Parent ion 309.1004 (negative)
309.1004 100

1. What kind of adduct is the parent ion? [M-H]-
2. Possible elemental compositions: C11H17F3N4OS (+0.5 ppm), C9H20ClN6O2P (+0.9 ppm), C14H16F2N4S (+4.2 ppm); 22 CHNOPSFCl formulas within 5 ppm
3. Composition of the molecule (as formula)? C11H17F3N4OS
4. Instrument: Orbitrap ID-X
5. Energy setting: 20% (normalized)
